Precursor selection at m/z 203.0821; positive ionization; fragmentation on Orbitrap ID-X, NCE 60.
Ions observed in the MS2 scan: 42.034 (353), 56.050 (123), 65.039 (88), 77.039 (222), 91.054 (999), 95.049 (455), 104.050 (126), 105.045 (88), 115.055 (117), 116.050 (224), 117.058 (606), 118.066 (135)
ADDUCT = [M+H]+
NEUTRAL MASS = 202.0742
FORMULA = C11H10N2O2
GROUPS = carboxylic acid, benzene ring, pyrazole
SMILES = Cn1nc(-c2ccccc2)cc1C(=O)O
